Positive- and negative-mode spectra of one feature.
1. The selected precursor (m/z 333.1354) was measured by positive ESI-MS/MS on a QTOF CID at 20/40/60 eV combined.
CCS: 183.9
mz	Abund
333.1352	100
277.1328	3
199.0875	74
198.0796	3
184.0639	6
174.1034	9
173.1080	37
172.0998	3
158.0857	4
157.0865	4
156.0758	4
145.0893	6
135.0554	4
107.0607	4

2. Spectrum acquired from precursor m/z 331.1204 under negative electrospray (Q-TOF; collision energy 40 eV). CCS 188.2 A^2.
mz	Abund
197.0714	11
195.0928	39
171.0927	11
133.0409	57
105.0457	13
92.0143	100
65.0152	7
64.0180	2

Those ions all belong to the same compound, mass 332.1281 from 333.1354 as [M+H]+, 332.1277 from 331.1204 as [M-H]-.
Formula	C19H16N4O2
Fragments	from the [M+H]+ precursor, 199.0875 C12H11N2O+, 184.0639 C11H8N2O+, 173.1080 C11H13N2+, 158.0857 C10H10N2+, 135.0554 C7H7N2O+
Name	N-(2,4-dimethylquinolin-6-yl)-5-(furan-2-yl)-1H-pyrazole-3-carboxamide
Smiles	Cc1cc(C)c2cc(NC(=O)c3cc(-c4ccco4)[nH]n3)ccc2n1
